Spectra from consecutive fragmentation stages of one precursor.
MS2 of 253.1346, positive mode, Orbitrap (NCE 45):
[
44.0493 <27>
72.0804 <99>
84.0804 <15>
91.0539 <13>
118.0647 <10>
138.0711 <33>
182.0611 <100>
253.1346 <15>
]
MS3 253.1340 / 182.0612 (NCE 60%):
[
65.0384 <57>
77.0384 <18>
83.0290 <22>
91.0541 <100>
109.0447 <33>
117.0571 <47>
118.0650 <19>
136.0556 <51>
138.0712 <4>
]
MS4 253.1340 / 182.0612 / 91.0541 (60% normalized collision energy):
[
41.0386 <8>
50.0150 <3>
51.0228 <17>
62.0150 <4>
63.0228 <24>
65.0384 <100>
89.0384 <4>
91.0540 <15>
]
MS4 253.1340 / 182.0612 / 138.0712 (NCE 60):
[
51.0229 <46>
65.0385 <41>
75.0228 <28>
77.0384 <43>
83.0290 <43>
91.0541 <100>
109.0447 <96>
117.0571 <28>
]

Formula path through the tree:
C13H18FN2O2+, minus C4H9N gives C9H9FNO2+, minus CO2 gives C8H9FN+
Question: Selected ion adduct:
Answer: [M+H]+
Question: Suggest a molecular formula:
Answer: C13H17FN2O2
Question: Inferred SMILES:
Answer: Fc1cc(C(=O)O)ccc1N1CCN(CC)CC1
